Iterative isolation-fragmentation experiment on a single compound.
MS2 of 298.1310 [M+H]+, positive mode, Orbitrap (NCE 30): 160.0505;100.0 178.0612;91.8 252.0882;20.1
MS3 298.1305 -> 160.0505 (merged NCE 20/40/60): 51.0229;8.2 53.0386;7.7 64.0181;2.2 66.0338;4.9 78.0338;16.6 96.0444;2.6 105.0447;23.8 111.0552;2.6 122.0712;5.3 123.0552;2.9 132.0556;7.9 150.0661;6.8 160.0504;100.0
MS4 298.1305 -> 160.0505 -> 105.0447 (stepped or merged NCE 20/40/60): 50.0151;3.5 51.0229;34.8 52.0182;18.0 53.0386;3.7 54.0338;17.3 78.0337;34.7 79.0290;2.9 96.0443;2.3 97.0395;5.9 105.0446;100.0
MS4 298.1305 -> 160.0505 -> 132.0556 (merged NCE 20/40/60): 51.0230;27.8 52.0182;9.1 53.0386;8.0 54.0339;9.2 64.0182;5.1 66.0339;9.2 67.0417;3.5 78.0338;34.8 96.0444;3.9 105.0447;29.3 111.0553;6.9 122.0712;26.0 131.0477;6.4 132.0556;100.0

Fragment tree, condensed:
C15H16N5O2+ -(C7H10N2O)-> C8H6N3O+ -(C2HNO)-> C6H5N2+
C15H16N5O2+ -(C7H10N2O)-> C8H6N3O+ -(CO)-> C7H6N3+
What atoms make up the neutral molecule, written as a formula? C15H15N5O2. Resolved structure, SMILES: CCOc1ncccc1NC(=O)c1cnn2ccc(C)nc12.
